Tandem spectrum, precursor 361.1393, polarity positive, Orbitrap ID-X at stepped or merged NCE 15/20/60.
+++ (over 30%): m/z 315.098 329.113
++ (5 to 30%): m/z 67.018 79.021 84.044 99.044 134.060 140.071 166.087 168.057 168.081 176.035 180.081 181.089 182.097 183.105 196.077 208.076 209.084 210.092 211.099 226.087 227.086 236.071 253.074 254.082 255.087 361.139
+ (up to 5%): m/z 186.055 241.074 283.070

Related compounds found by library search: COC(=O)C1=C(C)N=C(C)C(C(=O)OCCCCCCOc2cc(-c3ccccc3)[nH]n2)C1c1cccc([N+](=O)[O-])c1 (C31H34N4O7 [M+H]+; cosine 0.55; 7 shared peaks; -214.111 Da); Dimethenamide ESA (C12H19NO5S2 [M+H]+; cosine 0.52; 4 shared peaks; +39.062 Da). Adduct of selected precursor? [M+H]+. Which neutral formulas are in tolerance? C18H20N2O6 (-0.3 ppm), C14H16F4N6O (-0.4 ppm), C13H27Cl2FN4S (+0.8 ppm), C11H20N8O4S (-2.2 ppm), C13H20F4N2O5 (+3.3 ppm); 47 CHNOPSFCl formulas within 5 ppm. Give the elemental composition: C18H20N2O6. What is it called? nitrendipine. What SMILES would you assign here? O(C)C(=O)C1=C(C)NC(C)=C(C(=O)OCC)C1c1cccc([N+](=O)[O-])c1.
